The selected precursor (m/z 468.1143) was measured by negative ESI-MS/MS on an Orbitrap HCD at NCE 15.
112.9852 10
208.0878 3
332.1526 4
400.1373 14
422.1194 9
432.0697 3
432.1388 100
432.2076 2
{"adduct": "[M+Cl]-", "formula": "C24H23N3O3S", "groups": "amide; sulfone; benzene ring; imidazole", "smiles": "Cc1ccc(S(=O)(=O)CCCC(=O)Nc2ccccc2-c2nc3ccccc3[nH]2)cc1"}
